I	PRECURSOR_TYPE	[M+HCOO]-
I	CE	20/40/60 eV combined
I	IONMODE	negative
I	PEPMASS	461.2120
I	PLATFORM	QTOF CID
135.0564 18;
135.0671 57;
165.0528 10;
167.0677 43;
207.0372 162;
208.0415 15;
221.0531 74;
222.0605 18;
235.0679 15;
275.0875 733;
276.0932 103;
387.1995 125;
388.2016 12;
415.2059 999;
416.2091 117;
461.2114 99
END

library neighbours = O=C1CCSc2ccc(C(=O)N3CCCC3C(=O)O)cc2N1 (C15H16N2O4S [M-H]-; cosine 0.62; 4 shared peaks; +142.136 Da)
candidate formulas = C21H26F2N6O (+0.4 ppm), C17H38Cl2N4OS (-1.3 ppm), C23H35ClF2S (+5.3 ppm), C18H36ClF2N2O2P (-7.9 ppm), C20H33F5OS (-8.2 ppm); 103 CHNOPSFCl formulas within 10 ppm
formula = C21H26F2N6O
fragments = 415.2059 C21H25F2N6O-; 167.0677 C10H9F2-; 135.0671 C6H7N4-
smiles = CC(C)(C(NC(=O)c1cn(CCCC#N)nn1)c1ccc(F)c(F)c1)N1CCCC1
